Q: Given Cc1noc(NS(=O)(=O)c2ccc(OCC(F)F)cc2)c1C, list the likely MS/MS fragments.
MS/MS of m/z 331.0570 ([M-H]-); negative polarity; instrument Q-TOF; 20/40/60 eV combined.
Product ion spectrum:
Dominant [30-100%]: 108.022; 236.020; 304.047; 331.058 | Intermediate [5-30%]: 92.027; 107.038; 117.035; 157.047; 171.000; 221.009 | Minor [0-5%]: 118.030; 155.989; 197.987; 239.025; 266.037
